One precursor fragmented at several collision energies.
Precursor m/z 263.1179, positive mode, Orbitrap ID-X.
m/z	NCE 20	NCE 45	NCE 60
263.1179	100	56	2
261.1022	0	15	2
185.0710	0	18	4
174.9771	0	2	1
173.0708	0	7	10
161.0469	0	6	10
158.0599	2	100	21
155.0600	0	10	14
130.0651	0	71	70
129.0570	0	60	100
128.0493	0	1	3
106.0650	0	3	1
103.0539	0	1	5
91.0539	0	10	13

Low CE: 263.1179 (C17H15N2O+) most intense. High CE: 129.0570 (C9H7N+) most intense.
Adduct	[M+H]+
Formula	C17H14N2O
Smiles	O=C(NCc1ccccc1)c1ccc2ncccc2c1
Name	N-benzylquinoline-6-carboxamide
